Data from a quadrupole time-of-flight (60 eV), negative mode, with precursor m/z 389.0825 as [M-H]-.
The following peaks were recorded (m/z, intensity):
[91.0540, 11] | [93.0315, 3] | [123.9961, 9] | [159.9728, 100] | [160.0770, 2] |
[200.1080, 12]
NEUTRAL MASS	390.0902
PRECURSOR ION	C20H19Cl2N2O2-
FRAGMENTS	200.1080 C13H14NO-, 159.9728 C6H4Cl2N-, 123.9961 C6H3ClN-, 91.0540 C7H7-
FORMULA	C20H20Cl2N2O2
RDBE	11
GROUPS	amide; benzene ring; piperidine; aryl chloride
SMILES	c1cc(NC(=O)C2CCN(C(=O)c3ccc(C)cc3)CC2)cc(Cl)c1Cl
